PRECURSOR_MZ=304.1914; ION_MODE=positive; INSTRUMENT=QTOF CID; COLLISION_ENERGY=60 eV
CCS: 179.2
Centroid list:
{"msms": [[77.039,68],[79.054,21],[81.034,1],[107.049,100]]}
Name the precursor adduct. [M+H]+. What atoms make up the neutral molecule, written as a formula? C18H25NO3. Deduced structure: O=C(O)C1CCCCN1Cc1cccc(OC2CCCC2)c1.
